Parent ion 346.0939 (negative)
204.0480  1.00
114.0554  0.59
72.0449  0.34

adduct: [M-H]-
formula: C18H21NO2S2
precursor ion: C18H20NO2S2-
fragments: 204.0480 C11H10NOS-; 114.0554 C5H8NO2-; 72.0449 C3H6NO-
rdbe: 9
groups: amide; alcohol; thioether; benzene ring; thiophene
smiles: O=C(CSCc1ccccc1)NCC1(O)CCCc2sccc21
instrument: Orbitrap ID-X
collision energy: NCE 60%
